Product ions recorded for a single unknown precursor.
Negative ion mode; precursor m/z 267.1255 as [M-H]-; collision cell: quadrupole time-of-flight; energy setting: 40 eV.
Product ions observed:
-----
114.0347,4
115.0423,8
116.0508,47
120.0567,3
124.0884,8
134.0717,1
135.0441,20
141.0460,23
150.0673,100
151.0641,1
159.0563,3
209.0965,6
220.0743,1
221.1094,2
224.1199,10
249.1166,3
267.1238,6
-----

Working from [M-H]-: M = 267.1255 + 1.0073 = 268.1328 Da.
Candidates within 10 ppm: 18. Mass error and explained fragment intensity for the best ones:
C15H16N4O +1.4 ppm, 100%
C12H17FN4O2 -2.9 ppm, 90%
C8H13FN10 +7.1 ppm, 85%
Most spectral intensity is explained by C15H16N4O; it sits at +1.4 ppm with RDBE 10.
Which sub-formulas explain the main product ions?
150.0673 C7H8N3O-, loss of C8H7N
141.0460 C9H5N2-, loss of C6H10N2O
135.0441 C6H5N3O-, loss of C9H10N
124.0884 C6H10N3-, loss of C9H5NO
116.0508 C8H6N-, loss of C7H9N3O
115.0423 C8H5N-, loss of C7H10N3O
114.0347 C8H4N-, loss of C7H11N3O
Substructure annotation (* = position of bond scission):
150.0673 *C(=O)Nc1n[nH]c(CC)c1C
124.0884 *Nc1n[nH]c(CC)c1C
116.0508 *c1cccc2cc[nH]c12
115.0423 *c1cccc2cc[nH]c12
In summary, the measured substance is CCc1[nH]nc(NC(=O)c2cccc3cc[nH]c23)c1C, of composition C15H16N4O.
